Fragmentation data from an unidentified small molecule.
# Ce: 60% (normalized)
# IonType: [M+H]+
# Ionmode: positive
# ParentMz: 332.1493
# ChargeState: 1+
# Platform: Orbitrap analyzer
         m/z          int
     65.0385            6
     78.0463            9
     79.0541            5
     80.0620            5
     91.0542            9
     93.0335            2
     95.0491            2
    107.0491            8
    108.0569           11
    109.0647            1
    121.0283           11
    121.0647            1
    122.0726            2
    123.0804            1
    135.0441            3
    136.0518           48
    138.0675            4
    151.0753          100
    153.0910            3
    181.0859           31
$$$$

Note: [M+H]+ assumed; M = 332.1493 - 1.0073 = 331.1420 Da.
At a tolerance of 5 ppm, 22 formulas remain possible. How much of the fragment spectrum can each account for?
C18H21NO5 +0.2 ppm, 100%
C11H21N7O3S -1.9 ppm, 100%
C13H22ClN5O3 +2.7 ppm, 100%
Tie-break: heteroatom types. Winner C18H21NO5 (+0.2 ppm, RDBE 9); runner-up C11H21N7O3S needs more element kinds.
Proposed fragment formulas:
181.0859 C10H13O3+, loss of C8H9NO2
151.0753 C9H11O2+, loss of C9H11NO3
136.0518 C8H8O2+, loss of C10H14NO3
121.0283 C7H5O2+, loss of C11H17NO3
108.0569 C7H8O+, loss of C11H14NO4
91.0542 C7H7+, loss of C11H15NO5; benzyl/tropylium
78.0463 C6H6+, loss of C12H16NO5
Substructures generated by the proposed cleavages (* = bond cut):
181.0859 *Cc1cc(OC)c(OC)cc1OC
136.0518 *Cc1ccc2c(c1)OCO2
121.0283 *c1ccc2c(c1)OCO2
Taken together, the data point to COc1cc(OC)c(OC)cc1CNCc1ccc2c(c1)OCO2 (C18H21NO5).
